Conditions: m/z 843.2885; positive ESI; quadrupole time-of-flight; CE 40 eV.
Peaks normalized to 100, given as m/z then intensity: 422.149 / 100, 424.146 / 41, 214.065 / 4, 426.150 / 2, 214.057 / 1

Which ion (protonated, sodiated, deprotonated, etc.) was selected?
[2M+H]+
Molecular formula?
C20H24ClN3O5
What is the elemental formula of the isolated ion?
C40H49Cl2N6O10+
Rings/DBs:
10
Give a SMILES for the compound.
O=C(CN1C(=O)NC2(CCCCC2)C1=O)NCCc1cc(Cl)c2c(c1)OCCO2
